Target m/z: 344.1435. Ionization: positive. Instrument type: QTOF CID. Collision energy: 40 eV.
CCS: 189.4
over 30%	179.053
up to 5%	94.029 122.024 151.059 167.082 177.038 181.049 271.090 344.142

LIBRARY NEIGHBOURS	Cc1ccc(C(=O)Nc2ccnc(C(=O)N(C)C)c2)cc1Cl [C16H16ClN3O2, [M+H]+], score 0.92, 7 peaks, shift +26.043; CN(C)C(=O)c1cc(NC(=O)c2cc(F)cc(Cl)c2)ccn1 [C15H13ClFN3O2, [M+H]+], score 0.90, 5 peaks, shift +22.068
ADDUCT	[M+H]+
FORMULA	C18H21N3O2S
FRAGMENTS	271.090 C15H15N2OS+, 179.053 C10H11OS+
SMILES	CC1CCc2sc(C(=O)Nc3ccnc(C(=O)N(C)C)c3)cc2C1
